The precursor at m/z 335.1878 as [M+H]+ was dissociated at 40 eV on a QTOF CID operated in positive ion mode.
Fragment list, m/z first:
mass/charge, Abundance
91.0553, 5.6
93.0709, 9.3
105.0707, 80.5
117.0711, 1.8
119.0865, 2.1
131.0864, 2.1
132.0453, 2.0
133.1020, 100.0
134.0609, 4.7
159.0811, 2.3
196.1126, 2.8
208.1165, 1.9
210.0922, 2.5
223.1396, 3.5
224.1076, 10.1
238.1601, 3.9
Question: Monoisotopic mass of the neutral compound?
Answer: 334.1794
Question: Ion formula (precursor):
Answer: C20H23N4O+
Question: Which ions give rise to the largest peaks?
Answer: 238.1601 C17H20N+; 134.0609 C8H8NO+; 133.1020 C10H13+; 93.0709 C7H9+; 91.0553 C7H7+
Question: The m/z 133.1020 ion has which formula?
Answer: C10H13+
Question: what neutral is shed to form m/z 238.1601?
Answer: C3H3N3O
Question: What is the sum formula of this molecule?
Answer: C20H22N4O
Question: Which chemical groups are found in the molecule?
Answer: amide, benzene ring
Question: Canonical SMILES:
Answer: Cc1ccc(C(C)(C)C(=O)Nc2cccc(Cn3cncn3)c2)cc1
